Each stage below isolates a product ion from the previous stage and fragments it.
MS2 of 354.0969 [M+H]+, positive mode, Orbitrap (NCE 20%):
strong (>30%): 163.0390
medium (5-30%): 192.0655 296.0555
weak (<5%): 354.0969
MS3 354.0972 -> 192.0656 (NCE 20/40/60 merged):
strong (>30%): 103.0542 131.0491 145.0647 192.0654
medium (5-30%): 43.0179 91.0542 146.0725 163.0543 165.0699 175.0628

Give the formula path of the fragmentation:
C19H16NO6+ -(C9H6O3)-> C10H10NO3+
MolecularFormula:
C19H15NO6
Give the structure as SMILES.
CC(=O)CC(c1ccc([N+](=O)[O-])cc1)c1c(O)c2ccccc2oc1=O
Name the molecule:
Acenocoumarol
